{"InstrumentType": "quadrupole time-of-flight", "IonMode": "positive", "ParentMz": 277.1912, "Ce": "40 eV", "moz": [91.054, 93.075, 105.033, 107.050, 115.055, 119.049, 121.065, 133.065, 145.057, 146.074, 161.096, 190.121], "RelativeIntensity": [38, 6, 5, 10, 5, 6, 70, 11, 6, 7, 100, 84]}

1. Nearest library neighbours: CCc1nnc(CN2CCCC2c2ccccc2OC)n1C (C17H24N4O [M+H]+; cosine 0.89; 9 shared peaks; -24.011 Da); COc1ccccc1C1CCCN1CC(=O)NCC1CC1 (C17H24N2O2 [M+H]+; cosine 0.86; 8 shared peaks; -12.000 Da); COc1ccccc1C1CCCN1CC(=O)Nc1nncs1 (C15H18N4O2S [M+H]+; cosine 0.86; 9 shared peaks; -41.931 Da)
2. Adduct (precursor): [M+H]+
3. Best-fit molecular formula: C16H24N2O2
4. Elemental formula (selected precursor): C16H25N2O2+
5. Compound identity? N-ethyl-3-[3-(2-methoxyphenyl)pyrrolidin-1-yl]propanamide
6. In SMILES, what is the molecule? C(CN1CCC(c2ccccc2OC)C1)C(=O)NCC
